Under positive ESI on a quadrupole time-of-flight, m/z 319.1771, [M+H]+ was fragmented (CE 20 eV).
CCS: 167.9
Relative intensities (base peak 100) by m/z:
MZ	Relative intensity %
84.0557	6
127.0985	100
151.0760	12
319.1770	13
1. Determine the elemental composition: C16H22N4O3
2. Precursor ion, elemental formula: C16H23N4O3+
3. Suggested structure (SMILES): c1(OC)ccc(OC)c(CCC(=O)N(C)Cc2nc(C)n[nH]2)c1
